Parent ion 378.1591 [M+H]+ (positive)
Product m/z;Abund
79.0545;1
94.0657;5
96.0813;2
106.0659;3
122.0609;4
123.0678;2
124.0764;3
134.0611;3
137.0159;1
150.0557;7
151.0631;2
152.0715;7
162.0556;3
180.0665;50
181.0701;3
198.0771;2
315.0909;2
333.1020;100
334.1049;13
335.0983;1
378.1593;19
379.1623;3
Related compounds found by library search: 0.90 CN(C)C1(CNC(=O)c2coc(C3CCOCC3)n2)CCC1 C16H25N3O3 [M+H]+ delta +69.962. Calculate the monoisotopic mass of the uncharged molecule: 377.1506. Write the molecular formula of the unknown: C19H24ClN3O3. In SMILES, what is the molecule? CN(C)C(CNC(=O)c1coc(C2CCOCC2)n1)c1ccc(Cl)cc1. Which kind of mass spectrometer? Bruker timsTOF Pro 2. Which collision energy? stepped 20/40/60 eV. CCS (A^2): 199.7.
